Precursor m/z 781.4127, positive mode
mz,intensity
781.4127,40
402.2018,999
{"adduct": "[2M+Na]+", "formula": "C20H25N7O", "instrument": "Bruker timsTOF Pro 2", "collision_energy": "20/40/60 eV combined", "ccs": "266.1"}
